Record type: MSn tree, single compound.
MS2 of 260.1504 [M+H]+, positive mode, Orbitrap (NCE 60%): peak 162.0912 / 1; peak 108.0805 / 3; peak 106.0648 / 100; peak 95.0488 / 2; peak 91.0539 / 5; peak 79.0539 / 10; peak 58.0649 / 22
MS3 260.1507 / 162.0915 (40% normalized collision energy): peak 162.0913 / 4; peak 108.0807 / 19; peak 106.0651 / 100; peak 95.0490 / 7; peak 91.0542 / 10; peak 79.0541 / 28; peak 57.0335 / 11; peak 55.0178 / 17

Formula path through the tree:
C13H18N5O+, minus C3H6N4 gives C10H12NO+
Question: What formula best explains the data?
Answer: C13H17N5O
Question: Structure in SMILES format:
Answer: CC(CN)C(=O)Nc1cccc(Cn2cncn2)c1
